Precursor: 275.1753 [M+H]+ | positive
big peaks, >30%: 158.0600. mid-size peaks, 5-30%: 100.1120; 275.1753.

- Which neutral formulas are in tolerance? C16H22N2O2 (-0.4 ppm), C11H23ClN6 (+2.7 ppm), C9H22N8S (-2.9 ppm); 5 CHNOPSFCl formulas within 5 ppm
- Formula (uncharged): C16H22N2O2
- Annotated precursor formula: C16H23N2O2+
- For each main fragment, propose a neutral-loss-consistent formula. 158.0600 C10H8NO+; 100.1120 C6H14N+
- Which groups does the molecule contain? amide; alcohol; benzene ring; indole
- Structure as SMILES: CCC(C)C(CO)NC(=O)c1ccc2ccn(C)c2c1
- Instrument: Orbitrap ID-X
- Which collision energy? NCE 15
